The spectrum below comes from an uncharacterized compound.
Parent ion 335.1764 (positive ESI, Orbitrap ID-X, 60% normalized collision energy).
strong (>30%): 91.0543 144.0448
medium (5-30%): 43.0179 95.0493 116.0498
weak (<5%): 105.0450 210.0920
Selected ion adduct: [M+H]+. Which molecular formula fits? C21H22N2O2. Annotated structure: Cc1onc(-c2ccccc2)c1C(=O)NC(C)CCc1ccccc1.
